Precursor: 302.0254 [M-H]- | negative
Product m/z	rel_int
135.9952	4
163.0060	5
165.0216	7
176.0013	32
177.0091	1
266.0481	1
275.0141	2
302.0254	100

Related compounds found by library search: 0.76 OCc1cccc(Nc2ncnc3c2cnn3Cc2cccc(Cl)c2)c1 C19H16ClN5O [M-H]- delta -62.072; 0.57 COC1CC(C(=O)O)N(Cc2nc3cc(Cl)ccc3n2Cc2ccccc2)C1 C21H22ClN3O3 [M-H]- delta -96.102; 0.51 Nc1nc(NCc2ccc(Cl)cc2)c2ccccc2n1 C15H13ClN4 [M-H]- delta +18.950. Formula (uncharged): C15H11Cl2N3. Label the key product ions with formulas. 176.0013 C8H3ClN3-; 165.0216 C8H6ClN2-; 163.0060 C8H4ClN2-. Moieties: benzene ring; pyrimidine; aryl chloride. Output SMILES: Clc1ccc(CNc2ncnc3ccc(Cl)cc23)cc1. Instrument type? Orbitrap ID-X. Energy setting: merged NCE 20/45/60.
